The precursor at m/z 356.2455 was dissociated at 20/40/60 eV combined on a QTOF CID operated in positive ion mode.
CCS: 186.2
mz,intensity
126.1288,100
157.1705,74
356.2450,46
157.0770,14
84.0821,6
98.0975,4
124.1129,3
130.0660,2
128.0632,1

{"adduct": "[M+H]+", "diagnostic_ions": "84.0821 = tetrahydropyridinium (piperidine type)", "formula": "C20H29N5O", "smiles": "CCCN1CCC(N(C)C(=O)NCc2ccc(-n3cccn3)cc2)CC1"}
